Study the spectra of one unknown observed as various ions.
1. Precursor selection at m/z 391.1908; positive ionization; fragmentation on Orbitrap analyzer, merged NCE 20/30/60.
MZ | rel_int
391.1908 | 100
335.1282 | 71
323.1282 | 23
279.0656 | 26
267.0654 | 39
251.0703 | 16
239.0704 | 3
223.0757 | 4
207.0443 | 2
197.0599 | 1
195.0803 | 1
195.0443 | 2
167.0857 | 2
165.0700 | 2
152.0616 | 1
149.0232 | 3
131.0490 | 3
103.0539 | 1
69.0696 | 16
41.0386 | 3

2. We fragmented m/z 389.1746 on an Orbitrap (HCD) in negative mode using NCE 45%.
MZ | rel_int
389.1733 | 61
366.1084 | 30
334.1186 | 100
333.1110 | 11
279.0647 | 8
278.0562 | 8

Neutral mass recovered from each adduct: 390.1835 from 391.1908 as [M+H]+; 390.1819 from 389.1746 as [M-H]-.
FORMULA	C25H26O4
FRAGMENTS	from the [M+H]+ precursor, 335.1282 C21H19O4+, 323.1282 C20H19O4+, 279.0656 C17H11O4+, 267.0654 C16H11O4+, 251.0703 C16H11O3+
CLASS	Isoflavonoids / Isoflav-2-enes
SMILES	CC(C)=CCc1cc(-c2coc3c(CC=C(C)C)c(O)ccc3c2=O)ccc1O
NAME	Erysubin f
